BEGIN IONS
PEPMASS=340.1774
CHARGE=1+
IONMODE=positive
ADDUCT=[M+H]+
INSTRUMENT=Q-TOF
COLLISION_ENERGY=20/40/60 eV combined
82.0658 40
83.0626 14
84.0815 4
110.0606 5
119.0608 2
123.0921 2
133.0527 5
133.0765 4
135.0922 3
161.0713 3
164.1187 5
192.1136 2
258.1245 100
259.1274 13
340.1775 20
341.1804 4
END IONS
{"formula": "C18H21N5O2", "groups": "amide, lactam, tertiary amine, benzene ring, pyrrolidine, imidazole", "smiles": "Cn1ccnc1C1CCCN1CC(=O)N1CC(=O)Nc2ccccc21"}
